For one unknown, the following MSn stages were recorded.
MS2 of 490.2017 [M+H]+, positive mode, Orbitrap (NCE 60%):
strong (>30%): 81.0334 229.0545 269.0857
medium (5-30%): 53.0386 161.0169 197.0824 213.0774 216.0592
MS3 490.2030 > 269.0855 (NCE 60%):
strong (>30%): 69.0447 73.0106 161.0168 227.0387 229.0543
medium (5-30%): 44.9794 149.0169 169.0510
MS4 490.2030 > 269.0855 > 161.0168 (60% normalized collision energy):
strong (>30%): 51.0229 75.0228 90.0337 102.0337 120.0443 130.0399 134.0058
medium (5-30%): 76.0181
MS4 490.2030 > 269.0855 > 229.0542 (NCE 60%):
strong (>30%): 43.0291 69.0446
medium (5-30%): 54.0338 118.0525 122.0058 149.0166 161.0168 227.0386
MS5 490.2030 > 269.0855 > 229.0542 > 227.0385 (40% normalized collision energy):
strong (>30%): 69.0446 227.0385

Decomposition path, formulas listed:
C25H28N7O2S+ -(C11H15N3O2)-> C14H13N4S+ -(C3H4)-> C11H9N4S+ -(H2)-> C11H7N4S+
Neutral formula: C25H27N7O2S
Molecular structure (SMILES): CCC(Sc1nc2ccccc2c2nc(CCn3nc(C)cc3C)nn12)C(=O)NCc1ccco1
